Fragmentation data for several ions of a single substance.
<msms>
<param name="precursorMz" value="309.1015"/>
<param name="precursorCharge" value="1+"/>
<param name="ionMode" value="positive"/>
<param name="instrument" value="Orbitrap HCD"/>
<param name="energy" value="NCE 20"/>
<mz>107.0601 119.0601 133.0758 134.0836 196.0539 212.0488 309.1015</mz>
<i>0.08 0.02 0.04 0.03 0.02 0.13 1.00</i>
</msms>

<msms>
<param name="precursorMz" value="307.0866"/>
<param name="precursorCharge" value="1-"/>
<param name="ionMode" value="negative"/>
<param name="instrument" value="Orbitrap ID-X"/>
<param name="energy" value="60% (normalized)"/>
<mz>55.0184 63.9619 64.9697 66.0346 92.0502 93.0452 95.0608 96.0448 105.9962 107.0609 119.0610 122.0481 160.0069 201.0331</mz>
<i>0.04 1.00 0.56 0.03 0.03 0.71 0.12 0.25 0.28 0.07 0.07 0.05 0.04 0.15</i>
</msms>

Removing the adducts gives 308.0942 from 309.1015 as [M+H]+, 308.0939 from 307.0866 as [M-H]-.
FORMULA: C13H16N4O3S
FRAGMENTS: from the [M+H]+ precursor, 212.0488 C8H10N3O2S+; 134.0836 C8H10N2+; 133.0758 C8H9N2+; 107.0601 C6H7N2+
SMILES: Cc1noc(C)c1S(=O)(=O)NC1CN(c2ccccn2)C1
